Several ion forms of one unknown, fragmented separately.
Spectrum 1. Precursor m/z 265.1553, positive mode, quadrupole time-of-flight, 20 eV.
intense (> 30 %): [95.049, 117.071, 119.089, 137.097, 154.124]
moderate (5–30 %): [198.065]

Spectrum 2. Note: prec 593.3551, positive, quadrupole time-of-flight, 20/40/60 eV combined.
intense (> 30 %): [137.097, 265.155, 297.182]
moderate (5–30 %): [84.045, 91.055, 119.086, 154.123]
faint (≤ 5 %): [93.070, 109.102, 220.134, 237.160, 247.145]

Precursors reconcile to 296.1742 from 265.1553 as [M+H-CH3OH]+, 296.1739 from 593.3551 as [2M+H]+.
Formula: C15H24N2O4
Fragments: from the [M+H-CH3OH]+ precursor, 154.124 C9H16NO+; 137.097 C9H13O+; 117.071 C9H9+; 95.049 C6H7O+
Smiles: COC(=O)CCC1NC(=O)C(CC2CCCC2)CNC1=O
Name: methyl 3-[(2R)-6-(cyclopentylmethyl)-3,7-dioxo-1,4-diazepan-2-yl]propanoate
